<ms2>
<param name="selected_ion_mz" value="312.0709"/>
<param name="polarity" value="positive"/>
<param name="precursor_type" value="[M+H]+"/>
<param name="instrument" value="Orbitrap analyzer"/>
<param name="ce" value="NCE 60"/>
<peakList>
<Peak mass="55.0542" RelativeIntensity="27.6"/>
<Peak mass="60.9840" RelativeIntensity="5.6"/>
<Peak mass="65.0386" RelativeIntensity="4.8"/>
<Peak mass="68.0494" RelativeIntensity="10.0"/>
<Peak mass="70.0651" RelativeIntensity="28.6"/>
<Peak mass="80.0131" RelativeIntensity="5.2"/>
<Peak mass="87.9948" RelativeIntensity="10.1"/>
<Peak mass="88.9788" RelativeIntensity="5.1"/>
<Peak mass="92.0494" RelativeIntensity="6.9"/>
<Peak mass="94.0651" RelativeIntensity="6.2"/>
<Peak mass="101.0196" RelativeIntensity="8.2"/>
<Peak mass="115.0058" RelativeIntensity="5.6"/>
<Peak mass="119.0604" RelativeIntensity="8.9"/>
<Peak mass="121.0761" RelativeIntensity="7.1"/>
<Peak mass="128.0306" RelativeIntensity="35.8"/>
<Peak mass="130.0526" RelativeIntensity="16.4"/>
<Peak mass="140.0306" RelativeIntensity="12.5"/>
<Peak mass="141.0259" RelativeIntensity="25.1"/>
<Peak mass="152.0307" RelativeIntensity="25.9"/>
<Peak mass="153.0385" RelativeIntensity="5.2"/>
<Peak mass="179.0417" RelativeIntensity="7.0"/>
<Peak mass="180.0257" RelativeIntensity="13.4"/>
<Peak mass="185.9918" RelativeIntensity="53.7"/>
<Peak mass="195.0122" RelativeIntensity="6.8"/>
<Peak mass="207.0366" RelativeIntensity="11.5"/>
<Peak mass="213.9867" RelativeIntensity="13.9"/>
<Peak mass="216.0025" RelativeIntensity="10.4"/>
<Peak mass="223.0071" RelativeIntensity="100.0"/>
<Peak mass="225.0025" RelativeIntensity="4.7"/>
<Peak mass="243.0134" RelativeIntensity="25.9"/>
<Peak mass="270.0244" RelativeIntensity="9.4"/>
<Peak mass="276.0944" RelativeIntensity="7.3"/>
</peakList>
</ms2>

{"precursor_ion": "C14H13ClF2N3O+", "diagnostic_ions": "70.0651 = pyrrolinium (proline/pyrrolidine immonium)", "formula": "C14H12ClF2N3O", "groups": "aniline nitrogen; benzene ring; pyrrolidine; aryl fluoride; aryl chloride", "smiles": "O=c1c(Cl)c(N2CCCC2)cnn1-c1ccc(F)cc1F"}
